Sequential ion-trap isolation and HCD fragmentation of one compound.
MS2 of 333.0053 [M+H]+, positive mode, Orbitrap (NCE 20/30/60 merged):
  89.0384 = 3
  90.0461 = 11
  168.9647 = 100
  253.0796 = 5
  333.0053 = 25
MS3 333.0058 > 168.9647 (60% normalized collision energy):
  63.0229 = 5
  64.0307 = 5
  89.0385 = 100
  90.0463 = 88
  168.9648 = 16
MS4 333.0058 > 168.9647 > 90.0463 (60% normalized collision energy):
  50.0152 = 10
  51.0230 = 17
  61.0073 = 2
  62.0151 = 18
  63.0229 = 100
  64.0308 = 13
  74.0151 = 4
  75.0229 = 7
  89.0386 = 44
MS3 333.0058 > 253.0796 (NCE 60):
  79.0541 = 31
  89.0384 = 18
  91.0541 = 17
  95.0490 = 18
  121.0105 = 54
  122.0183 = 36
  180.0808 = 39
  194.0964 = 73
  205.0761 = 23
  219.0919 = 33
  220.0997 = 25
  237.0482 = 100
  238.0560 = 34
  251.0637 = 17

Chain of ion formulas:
C15H14BrN2S+ -(C8H8N2S)-> C7H6Br+ -(Br)-> C7H6+
C15H14BrN2S+ -(BrH)-> C15H13N2S+
Question: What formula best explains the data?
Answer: C15H13BrN2S
Question: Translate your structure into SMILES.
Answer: c1cc(C)cc2[nH]c(SCc3ccc(Br)cc3)nc12
Question: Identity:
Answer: 2-[(4-bromobenzyl)sulfanyl]-5-methyl-1H-benzimidazole
